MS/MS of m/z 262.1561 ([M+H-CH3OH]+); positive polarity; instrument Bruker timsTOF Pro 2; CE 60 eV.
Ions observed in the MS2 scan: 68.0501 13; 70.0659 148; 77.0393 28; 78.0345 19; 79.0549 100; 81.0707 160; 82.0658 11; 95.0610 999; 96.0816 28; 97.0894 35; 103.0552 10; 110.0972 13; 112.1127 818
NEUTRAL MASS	293.1739
PRECURSOR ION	C14H20N3O2+
FRAGMENTS	112.1127 C7H14N+, 97.0894 C6H11N+, 95.0610 C5H7N2+, 81.0707 C6H9+, 79.0549 C6H7+, 70.0659 C4H8N+
FORMULA	C15H23N3O3
RDBE	6
GROUPS	ester; amide; methoxy; pyrazole
SMILES	COC(=O)C1(N(C)C(=O)Cc2cc(C)[nH]n2)CCCCC1
